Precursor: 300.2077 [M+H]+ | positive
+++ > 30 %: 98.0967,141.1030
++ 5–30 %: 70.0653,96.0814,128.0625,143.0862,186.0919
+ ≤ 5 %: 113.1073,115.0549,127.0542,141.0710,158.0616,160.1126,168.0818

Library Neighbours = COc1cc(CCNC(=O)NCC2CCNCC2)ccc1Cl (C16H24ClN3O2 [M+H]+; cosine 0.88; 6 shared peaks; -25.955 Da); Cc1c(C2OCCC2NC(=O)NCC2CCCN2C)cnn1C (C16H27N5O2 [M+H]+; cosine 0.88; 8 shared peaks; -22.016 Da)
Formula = C18H25N3O
Precursor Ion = C18H26N3O+
Groups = tertiary amine; urea; benzene ring; pyrrolidine
Smiles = C1(c2ccccc2)=CCCN(C(=O)NCC2CCCN2C)C1
Instrument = Bruker timsTOF Pro 2
Collision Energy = 40 eV
Ccs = 179.2
